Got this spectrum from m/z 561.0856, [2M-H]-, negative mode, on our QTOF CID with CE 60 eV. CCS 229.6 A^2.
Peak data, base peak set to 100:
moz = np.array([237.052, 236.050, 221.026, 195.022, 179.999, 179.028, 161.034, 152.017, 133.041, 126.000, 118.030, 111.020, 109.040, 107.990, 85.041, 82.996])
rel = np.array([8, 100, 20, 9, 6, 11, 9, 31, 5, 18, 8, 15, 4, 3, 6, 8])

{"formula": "C11H11N3O4S", "smiles": "Cc1noc(C(C)NC(=O)c2ccc(C(=O)O)s2)n1", "name": "5-{[1-(3-methyl-1,2,4-oxadiazol-5-yl)ethyl]carbamoyl}thiophene-2-carboxylic acid"}
